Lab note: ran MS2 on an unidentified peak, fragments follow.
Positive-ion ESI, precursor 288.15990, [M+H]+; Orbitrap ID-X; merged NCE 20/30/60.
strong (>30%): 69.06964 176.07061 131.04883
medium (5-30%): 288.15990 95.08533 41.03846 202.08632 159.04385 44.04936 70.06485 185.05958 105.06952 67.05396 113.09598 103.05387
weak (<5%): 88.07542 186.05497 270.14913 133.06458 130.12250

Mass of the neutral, [M+H]+ basis: 288.15990 - 1.0073 = 287.1526 Da
10 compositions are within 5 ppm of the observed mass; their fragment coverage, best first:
C17H21NO3 +1.7 ppm, 100%
C8H23FN5O3P +1.3 ppm, 90%
C10H21N7OS -0.7 ppm, 80%
C12H22ClN5O +4.7 ppm, 80%
C7H19F2N7O3 +3.1 ppm, 77%
Consensus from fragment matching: C17H21NO3 (+1.7 ppm error, RDBE 8).
Proposed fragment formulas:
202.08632 C12H12NO2+, loss of C5H10O
176.07061 C10H10NO2+, loss of C7H12O
159.04385 C10H7O2+, loss of C7H15NO
131.04883 C9H7O+, loss of C8H15NO2
95.08533 C7H11+, loss of C10H11NO3
70.06485 C4H8N+, loss of C13H14O3
69.06964 C5H9+, loss of C12H13NO3
44.04936 C2H6N+, loss of C15H16O3
41.03846 C3H5+, loss of C14H17NO3
Substructures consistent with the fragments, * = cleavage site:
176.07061 *NC(=O)Cc1coc2ccccc12
159.04385 *C(=O)Cc1coc2ccccc12
131.04883 *Cc1coc2ccccc12
Our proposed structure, CC1CC(NC(=O)Cc2coc3ccccc23)CC(C)O1, matches the formula C17H21NO3.
